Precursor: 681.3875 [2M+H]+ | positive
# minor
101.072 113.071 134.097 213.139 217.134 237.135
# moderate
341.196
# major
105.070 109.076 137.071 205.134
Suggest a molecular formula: C19H24N4O2
MS2 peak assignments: 341.196 C19H25N4O2+, 237.135 C11H17N4O2+, 205.134 C12H17N2O+, 137.071 C7H9N2O+, 134.097 C9H12N+, 109.076 C6H9N2+, 105.070 C8H9+
Double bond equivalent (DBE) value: 10
Structure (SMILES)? Cc1ccc(CN2CCC(NC(=O)Cc3c(C)n[nH]c3C)C2=O)cc1
Instrument: Bruker timsTOF Pro 2
CE: 60 eV
CCS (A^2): 264.6
